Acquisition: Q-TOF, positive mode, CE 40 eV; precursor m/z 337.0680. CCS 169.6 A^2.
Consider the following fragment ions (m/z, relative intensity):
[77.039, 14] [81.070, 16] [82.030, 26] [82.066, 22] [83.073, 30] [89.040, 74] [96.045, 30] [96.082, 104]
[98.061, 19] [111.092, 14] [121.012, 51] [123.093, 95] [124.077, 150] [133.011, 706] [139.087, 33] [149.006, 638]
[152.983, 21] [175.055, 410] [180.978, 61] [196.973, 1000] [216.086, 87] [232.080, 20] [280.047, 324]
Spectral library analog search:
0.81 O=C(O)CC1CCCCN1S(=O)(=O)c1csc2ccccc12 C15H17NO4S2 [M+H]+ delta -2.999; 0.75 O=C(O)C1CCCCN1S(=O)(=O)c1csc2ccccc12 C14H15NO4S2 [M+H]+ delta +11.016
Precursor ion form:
[M+H]+
Top-ranked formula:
C15H16N2O3S2
Calculate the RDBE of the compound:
9
Annotated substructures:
lactam, sulfonamide, benzene ring, pyrrolidine, thiophene
Structure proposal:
O=C1NCCC12CCCN2S(=O)(=O)c1csc2ccccc12
So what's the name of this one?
1-(1-benzothiophene-3-sulfonyl)-1,7-diazaspiro[4.4]nonan-6-one
